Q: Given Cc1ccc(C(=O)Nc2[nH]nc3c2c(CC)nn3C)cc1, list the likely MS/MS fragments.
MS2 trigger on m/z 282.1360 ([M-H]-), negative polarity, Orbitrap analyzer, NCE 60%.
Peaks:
strong (>30%): 41.9980 134.0592 149.0826
medium (5-30%): 41.0140 65.0139 119.0357
weak (<5%): 64.0062 79.0296 120.0561 122.0719 160.0182
